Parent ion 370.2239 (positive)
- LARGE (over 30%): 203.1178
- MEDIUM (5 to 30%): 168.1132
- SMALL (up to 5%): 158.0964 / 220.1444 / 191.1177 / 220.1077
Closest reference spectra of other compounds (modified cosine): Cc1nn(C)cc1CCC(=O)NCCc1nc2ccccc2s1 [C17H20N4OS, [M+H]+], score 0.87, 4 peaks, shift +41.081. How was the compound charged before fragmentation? [M+H]+. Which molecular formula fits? C20H27N5O2. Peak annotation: 203.1178 C12H15N2O+, 168.1132 C8H14N3O+, 158.0964 C11H12N+. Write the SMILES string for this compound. Cc1noc(C2CCCN(C(=O)NCC3CCN(c4ccccc4)C3)C2)n1. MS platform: Orbitrap ID-X. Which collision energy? 30% (normalized).
